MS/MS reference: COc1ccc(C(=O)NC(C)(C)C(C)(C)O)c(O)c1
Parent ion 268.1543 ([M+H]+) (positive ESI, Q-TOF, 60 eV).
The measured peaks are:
80.026  16 <C5H4O+>
83.086  8 <C6H11+>
93.034  7 <C6H5O+>
95.050  70 <C6H7O+>
108.021  48 <C6H4O2+>
110.037  6 <C6H6O2+>
123.045  11 <C7H7O2+>
151.039  100 <C8H7O3+>
CCS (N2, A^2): 161.4
